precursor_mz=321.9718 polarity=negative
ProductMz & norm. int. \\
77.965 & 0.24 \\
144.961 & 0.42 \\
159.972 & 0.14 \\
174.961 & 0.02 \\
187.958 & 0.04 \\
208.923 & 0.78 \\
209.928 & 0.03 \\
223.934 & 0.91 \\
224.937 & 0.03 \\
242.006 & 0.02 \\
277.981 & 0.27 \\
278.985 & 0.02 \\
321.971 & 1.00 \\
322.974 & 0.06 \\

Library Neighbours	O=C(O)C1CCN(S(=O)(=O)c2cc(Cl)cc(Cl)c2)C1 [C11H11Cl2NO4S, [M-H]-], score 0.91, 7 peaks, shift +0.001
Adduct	[M-H]-
Formula	C11H11Cl2NO4S
Fragments	277.981 C10H10Cl2NO2S-, 223.934 C6H4Cl2NO2S-, 208.923 C6H3Cl2O2S-, 144.961 C6H3Cl2-, 77.965 NO2S-
Rdbe	6
Smiles	O=C(O)C1CC(NS(=O)(=O)c2cccc(Cl)c2Cl)C1
Instrument	Bruker timsTOF Pro 2
Collision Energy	20/40/60 eV combined
Ccs	163.4
